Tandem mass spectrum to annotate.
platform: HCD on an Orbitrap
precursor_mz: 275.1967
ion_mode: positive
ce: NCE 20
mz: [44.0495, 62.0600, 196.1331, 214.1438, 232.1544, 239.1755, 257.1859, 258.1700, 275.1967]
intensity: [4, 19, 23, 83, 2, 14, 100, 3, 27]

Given [M+H]+, one obtains M = 275.1967 - 1.0073 = 274.1894 Da.
Accurate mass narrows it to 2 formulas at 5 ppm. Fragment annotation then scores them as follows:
C13H26N2O4 +0.6 ppm, 85%
C14H22N6 -4.3 ppm, 2%
The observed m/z 257.1859 matches C13H25N2O3+, which is contained in C13H26N2O4 and absent from C14H22N6.
The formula C13H26N2O4 best accounts for the observed fragments, at +0.6 ppm and RDBE 2.
Working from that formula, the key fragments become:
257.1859 C13H25N2O3+, loss of water (H2O)
239.1755 C13H23N2O2+, loss of two waters (H4O2)
214.1438 C11H20NO3+, loss of C2H7NO
196.1331 C11H18NO2+, loss of C2H9NO2
62.0600 C2H8NO+, loss of C11H19NO3
44.0495 C2H6N+, loss of C11H21NO4
Give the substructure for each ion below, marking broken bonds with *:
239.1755 *CCNC(=O)CCCCCCCC(=O)NCC*
Answer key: Adelmidrol (C13H26N2O4); SMILES O=C(CCCCCCCC(=O)NCCO)NCCO
